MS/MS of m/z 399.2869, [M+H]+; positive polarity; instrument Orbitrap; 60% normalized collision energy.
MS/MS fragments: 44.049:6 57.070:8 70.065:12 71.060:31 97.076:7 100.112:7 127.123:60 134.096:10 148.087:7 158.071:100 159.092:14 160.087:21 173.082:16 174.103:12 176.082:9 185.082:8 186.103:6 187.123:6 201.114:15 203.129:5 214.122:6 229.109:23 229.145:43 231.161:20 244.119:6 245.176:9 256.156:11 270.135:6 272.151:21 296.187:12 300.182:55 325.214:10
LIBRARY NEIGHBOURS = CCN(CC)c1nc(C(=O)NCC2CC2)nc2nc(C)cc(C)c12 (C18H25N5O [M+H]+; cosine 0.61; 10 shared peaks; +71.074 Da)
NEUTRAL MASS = 398.2794
FORMULA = C22H34N6O
RDBE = 9
NAME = N,N-DIETHYL-5,7-DIMETHYL-2-[4-(2-METHYLPROPYL)PIPERAZINE-1-CARBONYL]PYRIDO[2,3-D]PYRIMIDIN-4-AMINE
SMILES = CCN(CC)c1nc(C(=O)N2CCN(CC(C)C)CC2)nc2nc(C)cc(C)c12
